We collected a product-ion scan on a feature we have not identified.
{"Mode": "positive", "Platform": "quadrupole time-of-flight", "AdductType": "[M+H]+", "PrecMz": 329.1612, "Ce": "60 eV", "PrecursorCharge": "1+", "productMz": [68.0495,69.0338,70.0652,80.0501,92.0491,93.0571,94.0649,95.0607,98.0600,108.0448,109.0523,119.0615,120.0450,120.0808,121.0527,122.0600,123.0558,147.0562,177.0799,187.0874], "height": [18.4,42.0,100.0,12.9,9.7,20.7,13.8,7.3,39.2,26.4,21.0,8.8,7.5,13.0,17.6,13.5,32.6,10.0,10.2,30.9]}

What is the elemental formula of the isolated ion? C17H21N4O3+. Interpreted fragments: 187.0874 C11H11N2O+; 123.0558 C6H7N2O+; 98.0600 C5H8NO+; 70.0652 C4H8N+; 69.0338 C4H5O+. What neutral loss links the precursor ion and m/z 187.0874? C6H10N2O2. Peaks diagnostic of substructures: 70.0652 = pyrrolinium (proline/pyrrolidine immonium). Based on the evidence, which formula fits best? C17H20N4O3. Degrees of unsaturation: 10. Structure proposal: O=C(Nc1ccc(OCc2noc(C3CC3)n2)cc1)C1CCNC1.
